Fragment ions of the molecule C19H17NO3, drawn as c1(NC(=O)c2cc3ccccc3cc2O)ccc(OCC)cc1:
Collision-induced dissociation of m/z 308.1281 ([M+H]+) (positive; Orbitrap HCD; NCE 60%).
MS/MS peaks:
intense: m/z 110.060, 115.054, 171.044
moderate: m/z 108.044, 138.091, 161.059
faint: m/z 92.049, 111.044, 136.075, 143.049, 145.064, 262.086
